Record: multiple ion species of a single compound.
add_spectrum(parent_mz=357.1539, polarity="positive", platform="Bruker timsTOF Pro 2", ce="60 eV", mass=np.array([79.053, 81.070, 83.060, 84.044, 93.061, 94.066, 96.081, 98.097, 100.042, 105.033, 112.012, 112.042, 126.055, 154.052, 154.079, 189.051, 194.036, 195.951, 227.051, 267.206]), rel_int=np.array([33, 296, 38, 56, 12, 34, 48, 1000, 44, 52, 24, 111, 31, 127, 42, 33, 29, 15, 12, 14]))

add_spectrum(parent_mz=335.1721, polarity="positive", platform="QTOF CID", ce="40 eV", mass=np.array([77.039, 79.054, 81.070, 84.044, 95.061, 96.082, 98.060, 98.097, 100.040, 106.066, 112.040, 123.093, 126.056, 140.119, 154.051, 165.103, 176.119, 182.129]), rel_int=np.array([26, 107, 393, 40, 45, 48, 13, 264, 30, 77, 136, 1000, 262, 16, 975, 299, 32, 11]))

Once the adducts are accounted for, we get 334.1647 from 357.1539 as [M+Na]+; 334.1648 from 335.1721 as [M+H]+.
Question: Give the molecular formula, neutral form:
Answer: C16H22N4O4
Question: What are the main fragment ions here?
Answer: from the [M+H]+ precursor, 165.103 C9H13N2O+; 154.051 C7H8NO3+; 123.093 C7H11N2+; 98.097 C6H12N+; 81.070 C6H9+
Question: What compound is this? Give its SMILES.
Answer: Cc1nc(C2(NC(=O)CCN3C(=O)CCC3=O)CCCCC2)no1
